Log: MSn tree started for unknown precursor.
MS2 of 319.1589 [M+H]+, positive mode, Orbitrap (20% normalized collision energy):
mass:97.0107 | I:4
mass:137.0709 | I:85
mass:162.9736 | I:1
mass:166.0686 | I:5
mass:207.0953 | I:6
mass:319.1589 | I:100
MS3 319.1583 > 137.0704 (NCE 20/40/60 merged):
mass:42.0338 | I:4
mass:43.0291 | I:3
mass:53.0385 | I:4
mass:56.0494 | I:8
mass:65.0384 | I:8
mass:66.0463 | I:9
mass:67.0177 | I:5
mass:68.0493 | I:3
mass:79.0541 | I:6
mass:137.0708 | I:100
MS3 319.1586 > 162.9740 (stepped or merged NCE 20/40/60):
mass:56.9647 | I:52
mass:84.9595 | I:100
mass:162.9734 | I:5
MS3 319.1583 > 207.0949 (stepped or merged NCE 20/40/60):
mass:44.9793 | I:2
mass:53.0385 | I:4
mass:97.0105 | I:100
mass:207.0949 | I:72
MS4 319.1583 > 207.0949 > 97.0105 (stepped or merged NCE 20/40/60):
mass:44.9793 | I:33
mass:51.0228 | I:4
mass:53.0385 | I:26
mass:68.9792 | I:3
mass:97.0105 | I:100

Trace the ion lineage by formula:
C16H23N4OS+ -(C9H14N2S)-> C7H9N2O+
1. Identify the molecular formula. C16H22N4OS
2. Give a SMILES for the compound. Cc1nn(C)c(C)c1C(=O)NC1CCN(Cc2ccsc2)C1
